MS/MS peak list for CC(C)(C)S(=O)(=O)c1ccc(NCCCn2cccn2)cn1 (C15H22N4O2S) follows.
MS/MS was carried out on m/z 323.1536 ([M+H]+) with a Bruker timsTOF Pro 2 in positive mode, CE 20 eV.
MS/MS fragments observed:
# DOMINANT [> 30 %]
249.081
# INTERMEDIATE [5–30 %]
181.043; 251.078; 267.091; 323.154
# MINOR [≤ 5 %]
109.076; 203.130
CCS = 178.9
